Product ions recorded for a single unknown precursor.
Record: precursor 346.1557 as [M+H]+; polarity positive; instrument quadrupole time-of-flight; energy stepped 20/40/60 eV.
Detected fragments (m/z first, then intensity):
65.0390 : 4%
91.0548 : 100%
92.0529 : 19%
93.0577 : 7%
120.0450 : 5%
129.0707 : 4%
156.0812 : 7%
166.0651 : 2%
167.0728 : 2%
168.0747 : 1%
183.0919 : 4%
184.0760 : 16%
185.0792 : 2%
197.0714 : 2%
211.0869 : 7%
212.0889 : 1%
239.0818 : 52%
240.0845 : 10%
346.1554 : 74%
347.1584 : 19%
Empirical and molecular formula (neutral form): C21H19N3O2
Structure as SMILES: O=C(Cc1cccnc1)Nc1cccc(C(=O)NCc2ccccc2)c1
